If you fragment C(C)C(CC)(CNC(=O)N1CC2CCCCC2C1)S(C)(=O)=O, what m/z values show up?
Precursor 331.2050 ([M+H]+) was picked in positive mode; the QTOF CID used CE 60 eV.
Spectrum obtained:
67.054 (129), 77.039 (44), 79.054 (181), 81.070 (374), 83.086 (129), 91.055 (73), 93.071 (55), 95.049 (29), 95.086 (401), 96.081 (24), 105.070 (28), 107.086 (181), 108.082 (96), 109.065 (48), 109.101 (999), 123.081 (33), 124.112 (84), 126.128 (142), 134.096 (35), 152.108 (171)
CCS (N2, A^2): 179.3
